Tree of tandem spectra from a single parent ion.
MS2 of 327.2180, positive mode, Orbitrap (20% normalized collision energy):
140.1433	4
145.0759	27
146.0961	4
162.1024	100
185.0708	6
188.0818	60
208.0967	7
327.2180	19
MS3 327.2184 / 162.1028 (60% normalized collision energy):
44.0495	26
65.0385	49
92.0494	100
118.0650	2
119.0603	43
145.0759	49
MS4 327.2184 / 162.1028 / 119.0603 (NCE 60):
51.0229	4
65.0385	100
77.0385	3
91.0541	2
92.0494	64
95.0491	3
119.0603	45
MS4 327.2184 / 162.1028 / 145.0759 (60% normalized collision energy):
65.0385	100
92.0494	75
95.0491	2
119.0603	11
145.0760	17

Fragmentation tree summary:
C19H27N4O+, minus C10H15NO gives C9H12N3+, minus C2H5N gives C7H7N2+
C19H27N4O+, minus C10H15NO gives C9H12N3+, minus H3N gives C9H9N2+
Question: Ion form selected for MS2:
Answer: [M+H]+
Question: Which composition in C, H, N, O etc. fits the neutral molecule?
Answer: C19H26N4O
Question: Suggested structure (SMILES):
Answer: CC(NC(=O)NC1CCC2CCCC2C1)c1nc2ccccc2[nH]1
